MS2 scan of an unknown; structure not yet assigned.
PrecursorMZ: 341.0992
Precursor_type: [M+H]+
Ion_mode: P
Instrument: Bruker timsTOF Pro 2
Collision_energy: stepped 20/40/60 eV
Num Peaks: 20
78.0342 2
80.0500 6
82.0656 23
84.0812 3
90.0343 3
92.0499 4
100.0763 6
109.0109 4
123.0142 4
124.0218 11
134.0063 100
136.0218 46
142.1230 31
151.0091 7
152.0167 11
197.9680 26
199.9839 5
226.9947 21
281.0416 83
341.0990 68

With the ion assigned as [M+H]+, the free molecule has mass 341.0992 - 1.0073 = 340.0919.
Got 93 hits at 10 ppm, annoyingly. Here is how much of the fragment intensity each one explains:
C13H14F2N6OS +0.4 ppm, 86%
C9H19F3N2O6S +1.0 ppm, 69%
C15H20N2O3S2 +1.1 ppm, 100%
C11H16F3N4O3P +2.1 ppm, 79%
C16H13FN6S +3.8 ppm, 75%
Evidence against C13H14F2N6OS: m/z 197.9680 is matched only by C7H4NO2S2+ from C15H20N2O3S2.
C15H20N2O3S2 was retained as the molecular formula: +1.1 ppm, RDBE 7, best fragment agreement.
Identify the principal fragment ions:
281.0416 C12H13N2O2S2+, loss of C3H8O
226.9947 C8H7N2O2S2+, loss of C7H14O
197.9680 C7H4NO2S2+, loss of C8H17NO
142.1230 C8H16NO+, loss of C7H5NO2S2
136.0218 C7H6NS+, loss of C8H15NO3S
134.0063 C7H4NS+, loss of C8H17NO3S
100.0763 C5H10NO+, loss of C10H11NO2S2
82.0656 C5H8N+, loss of C10H13NO3S2
80.0500 C5H6N+, loss of C10H15NO3S2
Rough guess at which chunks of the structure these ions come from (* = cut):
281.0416 *C1CCCN(S(=O)(=O)c2cnc3ccsc3c2)C1
197.9680 *S(=O)(=O)c1cnc2ccsc2c1
142.1230 *N1CCCC(OCCC)C1
136.0218 *c1cnc2ccsc2c1
On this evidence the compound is 3-propoxy-1-{thieno[3,2-b]pyridine-6-sulfonyl}piperidine (C15H20N2O3S2), SMILES CCCOC1CCCN(S(=O)(=O)c2cnc3ccsc3c2)C1.
